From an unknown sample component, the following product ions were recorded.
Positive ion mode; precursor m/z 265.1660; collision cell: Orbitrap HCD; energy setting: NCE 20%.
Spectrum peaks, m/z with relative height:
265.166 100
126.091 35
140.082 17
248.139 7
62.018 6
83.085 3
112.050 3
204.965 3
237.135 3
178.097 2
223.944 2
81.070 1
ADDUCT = [M+H]+
FORMULA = C13H20N4O2
SMILES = CCOc1ccnc(NC2CCC(C(N)=O)CC2)n1
NAME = 4-[(4-ethoxypyrimidin-2-yl)amino]cyclohexane-1-carboxamide
